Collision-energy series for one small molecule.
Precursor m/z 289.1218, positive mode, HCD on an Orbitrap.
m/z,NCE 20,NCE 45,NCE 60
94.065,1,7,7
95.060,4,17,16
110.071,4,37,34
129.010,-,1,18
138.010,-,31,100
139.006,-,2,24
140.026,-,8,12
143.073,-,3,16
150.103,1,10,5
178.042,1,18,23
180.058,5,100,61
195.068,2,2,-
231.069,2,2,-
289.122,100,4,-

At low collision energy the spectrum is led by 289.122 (C15H18ClN4+); at high energy, 138.010 (C7H5ClN+) takes over.
Adduct	[M+H]+
Formula	C15H17ClN4
Smiles	C1CN(c2ccc(Cl)cc2)CC1Nc1ccnc(C)n1
